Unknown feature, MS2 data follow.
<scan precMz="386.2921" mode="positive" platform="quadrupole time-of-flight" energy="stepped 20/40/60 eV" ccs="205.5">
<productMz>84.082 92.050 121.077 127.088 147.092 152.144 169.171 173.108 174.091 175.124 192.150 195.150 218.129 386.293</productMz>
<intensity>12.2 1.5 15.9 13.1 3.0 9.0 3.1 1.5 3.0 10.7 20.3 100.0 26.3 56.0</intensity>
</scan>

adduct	[M+H]+
formula	C22H35N5O
smiles	Cc1ccc(N2CCC(NC(=O)NC3CCN(C4CCCC4)CC3)CC2)nc1
